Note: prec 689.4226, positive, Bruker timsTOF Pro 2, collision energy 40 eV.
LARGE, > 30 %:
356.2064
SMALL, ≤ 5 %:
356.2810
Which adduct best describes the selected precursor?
[2M+Na]+
Formula:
C17H27N5O2
